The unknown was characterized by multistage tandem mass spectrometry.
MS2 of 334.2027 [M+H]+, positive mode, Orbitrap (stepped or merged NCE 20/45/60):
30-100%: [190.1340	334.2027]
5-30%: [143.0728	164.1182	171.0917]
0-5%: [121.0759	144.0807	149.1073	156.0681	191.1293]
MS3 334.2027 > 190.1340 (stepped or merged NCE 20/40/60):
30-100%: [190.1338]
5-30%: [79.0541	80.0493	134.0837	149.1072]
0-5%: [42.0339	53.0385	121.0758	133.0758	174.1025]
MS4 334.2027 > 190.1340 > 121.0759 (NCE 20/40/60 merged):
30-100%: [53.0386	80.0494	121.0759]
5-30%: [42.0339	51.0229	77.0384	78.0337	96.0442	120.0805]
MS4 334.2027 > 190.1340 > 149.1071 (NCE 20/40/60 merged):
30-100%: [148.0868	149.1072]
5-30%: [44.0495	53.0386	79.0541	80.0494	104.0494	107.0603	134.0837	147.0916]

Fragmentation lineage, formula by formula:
C20H24N5+ -(C9H8N2)-> C11H16N3+ -(C4H7N)-> C7H9N2+
C20H24N5+ -(C9H8N2)-> C11H16N3+ -(C2H3N)-> C9H13N2+
1. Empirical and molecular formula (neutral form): C20H23N5
2. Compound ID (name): 4-[4-(2,5,6-trimethylpyrimidin-4-yl)piperazin-1-yl]quinoline
3. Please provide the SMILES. Cc1nc(C)c(C)c(N2CCN(c3ccnc4ccccc34)CC2)n1
